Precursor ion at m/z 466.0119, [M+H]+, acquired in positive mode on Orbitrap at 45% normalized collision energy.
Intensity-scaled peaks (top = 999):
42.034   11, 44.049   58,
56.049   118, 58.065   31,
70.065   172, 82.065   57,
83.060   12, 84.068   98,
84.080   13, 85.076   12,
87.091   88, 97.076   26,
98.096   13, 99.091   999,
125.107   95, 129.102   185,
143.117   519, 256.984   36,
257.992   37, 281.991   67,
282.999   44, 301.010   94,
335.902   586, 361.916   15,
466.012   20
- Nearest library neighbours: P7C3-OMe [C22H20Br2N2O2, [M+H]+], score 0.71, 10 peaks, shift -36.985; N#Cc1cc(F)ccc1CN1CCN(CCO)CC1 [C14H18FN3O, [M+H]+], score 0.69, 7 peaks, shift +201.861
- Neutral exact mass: 465.0051
- What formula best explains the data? C19H21Br2N3O
- Annotated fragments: 335.902 C13H8Br2N+, 143.117 C7H15N2O+, 129.102 C6H13N2O+, 99.091 C5H11N2+, 70.065 C4H8N+
- Class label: Benzenoids > Benzene and substituted derivatives > Biphenyls and derivatives
- SMILES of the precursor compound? OC(CN1CCNCC1)Cn1c2ccc(Br)cc2c2cc(Br)ccc21
